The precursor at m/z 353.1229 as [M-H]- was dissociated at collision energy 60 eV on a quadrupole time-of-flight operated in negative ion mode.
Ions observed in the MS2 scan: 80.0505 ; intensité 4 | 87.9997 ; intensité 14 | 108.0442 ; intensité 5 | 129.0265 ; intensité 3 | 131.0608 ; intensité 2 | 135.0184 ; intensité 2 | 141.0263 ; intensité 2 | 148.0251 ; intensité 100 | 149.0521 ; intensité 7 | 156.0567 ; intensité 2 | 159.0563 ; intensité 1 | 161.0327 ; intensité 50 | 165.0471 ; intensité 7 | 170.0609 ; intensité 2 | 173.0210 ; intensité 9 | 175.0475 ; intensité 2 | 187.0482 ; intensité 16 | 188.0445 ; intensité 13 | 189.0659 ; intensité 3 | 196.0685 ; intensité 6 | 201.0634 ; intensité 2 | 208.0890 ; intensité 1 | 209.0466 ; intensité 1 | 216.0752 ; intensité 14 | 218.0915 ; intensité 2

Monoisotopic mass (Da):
354.1304
What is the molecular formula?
C16H17F3N4O2
PRECURSOR_FORMULA:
C16H16F3N4O2-
Fragment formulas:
187.0482 C8H6F3N2-; 161.0327 C6H4F3N2-; 148.0251 C5H3F3N2-
Structural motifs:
amide, pyridine, piperidine, imidazole, trifluoromethyl
Give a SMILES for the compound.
Cn1ccc(C(=O)N2CCCC(c3ncc(C(F)(F)F)[nH]3)C2)cc1=O
